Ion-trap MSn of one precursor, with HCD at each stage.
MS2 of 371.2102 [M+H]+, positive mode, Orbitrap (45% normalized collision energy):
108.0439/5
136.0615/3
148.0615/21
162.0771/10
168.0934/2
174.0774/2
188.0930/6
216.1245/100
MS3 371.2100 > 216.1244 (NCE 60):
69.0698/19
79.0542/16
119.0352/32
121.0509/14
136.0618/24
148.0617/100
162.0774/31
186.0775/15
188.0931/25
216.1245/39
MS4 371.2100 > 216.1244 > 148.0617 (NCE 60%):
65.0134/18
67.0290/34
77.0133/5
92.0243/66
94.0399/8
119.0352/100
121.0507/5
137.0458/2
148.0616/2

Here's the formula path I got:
C18H24FN8+ -(C7H10FN3)-> C11H14N5+ -(C5H8)-> C6H6N5+
FORMULA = C18H23FN8
SMILES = CCc1ncnc(N(C)CC2CCN(c3ncnc4nc[nH]c34)CC2)c1F
